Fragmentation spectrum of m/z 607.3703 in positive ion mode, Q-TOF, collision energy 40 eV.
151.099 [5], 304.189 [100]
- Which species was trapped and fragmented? [2M+H]+
- what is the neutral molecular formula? C14H21N7O
- Fragmentation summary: 304.189 C14H22N7O+, 151.099 C7H11N4+
- Please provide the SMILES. n1cc(C)cn1CCNC(=O)C1Cn2c(C)nnc2CN1C
